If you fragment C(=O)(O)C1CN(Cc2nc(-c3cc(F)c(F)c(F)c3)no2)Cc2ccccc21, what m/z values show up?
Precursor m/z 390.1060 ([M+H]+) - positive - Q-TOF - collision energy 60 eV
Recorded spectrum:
large (above 30% of base peak) at m/z 103.055 [C8H7+]	117.068	130.066 [C9H8N+]	132.081 [C9H10N+]	190.087 [C11H12NO2+].
medium (5-30%) at m/z 91.055	105.070 [C8H9+]	115.055 [C9H7+]	116.062	119.049 [C8H7O+]	131.050 [C9H7O+]	133.077	144.081 [C10H10N+]	162.092 [C10H12NO+].
small (below 5%) at m/z 77.039	147.044 [C9H7O2+].
CCS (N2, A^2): 190.7
